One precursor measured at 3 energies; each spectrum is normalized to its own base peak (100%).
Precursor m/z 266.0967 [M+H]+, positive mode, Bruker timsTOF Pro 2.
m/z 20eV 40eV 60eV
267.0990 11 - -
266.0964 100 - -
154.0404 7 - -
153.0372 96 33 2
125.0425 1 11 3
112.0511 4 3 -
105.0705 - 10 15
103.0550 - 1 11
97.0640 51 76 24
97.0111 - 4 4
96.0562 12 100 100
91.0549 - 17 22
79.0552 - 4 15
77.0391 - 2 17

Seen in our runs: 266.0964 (C12H16N3O2S+) tops the low-energy scan, 96.0562 (C4H6N3+) tops the high-energy scan.
Formula: C12H15N3O2S
Smiles: Cc1ccc(S(=O)(=O)Cc2ncnn2C)cc1C
